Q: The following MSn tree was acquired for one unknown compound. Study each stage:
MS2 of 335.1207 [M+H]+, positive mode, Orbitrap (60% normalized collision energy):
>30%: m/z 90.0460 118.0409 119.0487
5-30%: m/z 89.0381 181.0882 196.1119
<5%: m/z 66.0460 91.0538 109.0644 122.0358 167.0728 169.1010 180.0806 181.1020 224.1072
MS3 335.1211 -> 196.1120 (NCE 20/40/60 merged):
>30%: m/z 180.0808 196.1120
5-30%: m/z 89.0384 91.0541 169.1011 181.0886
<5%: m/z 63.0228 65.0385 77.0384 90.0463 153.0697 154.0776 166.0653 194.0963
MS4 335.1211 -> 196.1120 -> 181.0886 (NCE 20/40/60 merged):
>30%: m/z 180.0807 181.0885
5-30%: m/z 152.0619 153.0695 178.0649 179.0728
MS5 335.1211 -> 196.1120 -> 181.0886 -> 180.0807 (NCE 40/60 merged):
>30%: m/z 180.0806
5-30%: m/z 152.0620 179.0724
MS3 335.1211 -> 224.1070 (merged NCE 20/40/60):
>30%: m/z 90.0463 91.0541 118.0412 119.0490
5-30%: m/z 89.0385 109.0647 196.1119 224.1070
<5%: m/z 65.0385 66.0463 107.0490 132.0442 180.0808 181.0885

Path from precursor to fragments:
C20H19N2OS+ -(C6H5NOS)-> C14H14N+ -(CH3)-> C13H11N+ -(H)-> C13H10N+
C20H19N2OS+ -(C5H5NS)-> C15H14NO+
1. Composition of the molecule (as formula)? C20H18N2OS
2. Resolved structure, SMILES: c1(CSc2ccccn2)ccc(C(=O)Nc2ccc(C)cc2)cc1
